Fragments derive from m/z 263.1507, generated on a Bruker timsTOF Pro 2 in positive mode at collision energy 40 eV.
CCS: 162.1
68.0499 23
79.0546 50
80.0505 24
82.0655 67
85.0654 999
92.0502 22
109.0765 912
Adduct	[M+H]+
Neutral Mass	262.1430
Formula	C13H18N4O2
Precursor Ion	C13H19N4O2+
Smiles	COC1(c2noc(Cn3nc(C)cc3C)n2)CCC1
